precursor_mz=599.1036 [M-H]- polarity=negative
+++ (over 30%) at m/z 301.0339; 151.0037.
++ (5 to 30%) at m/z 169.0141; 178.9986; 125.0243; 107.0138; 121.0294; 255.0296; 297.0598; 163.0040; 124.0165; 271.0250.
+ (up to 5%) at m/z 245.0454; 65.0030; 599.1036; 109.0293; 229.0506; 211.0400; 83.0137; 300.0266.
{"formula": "C28H24O15", "fragments": "301.0339 C15H9O7-, 178.9986 C8H3O5-, 169.0141 C7H5O5-, 151.0037 C7H3O4-, 125.0243 C6H5O3-", "rdbe": "17", "smiles": "CC1OC(Oc2c(-c3ccc(O)c(O)c3)oc3cc(O)cc(O)c3c2=O)C(O)C(OC(=O)c2cc(O)c(O)c(O)c2)C1O", "name": "3''-Galloylquercitrin", "instrument": "Orbitrap ID-X", "collision_energy": "NCE 20/30/60 merged"}
